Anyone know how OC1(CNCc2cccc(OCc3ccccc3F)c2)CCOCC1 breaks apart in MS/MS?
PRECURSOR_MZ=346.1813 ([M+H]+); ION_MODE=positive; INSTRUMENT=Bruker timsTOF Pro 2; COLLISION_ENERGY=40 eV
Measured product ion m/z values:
109.0455 100
159.0613 24
165.0710 5
167.0862 9
172.0692 8
177.0706 7
187.0927 15
195.0814 7
197.0769 10
200.0636 5
215.0874 41
Collision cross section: 183.9
